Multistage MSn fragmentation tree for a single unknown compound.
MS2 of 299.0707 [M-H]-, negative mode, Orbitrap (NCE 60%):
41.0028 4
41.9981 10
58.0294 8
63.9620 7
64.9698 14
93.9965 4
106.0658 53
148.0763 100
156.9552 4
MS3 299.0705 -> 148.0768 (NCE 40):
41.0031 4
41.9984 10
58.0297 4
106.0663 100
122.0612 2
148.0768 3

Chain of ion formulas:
C12H15N2O5S- -(C3H5NO4S)-> C9H10NO-
Formula: C12H16N2O5S
Smiles: CC(=O)Nc1ccc(C)c(S(=O)(=O)N(C)CC(=O)O)c1
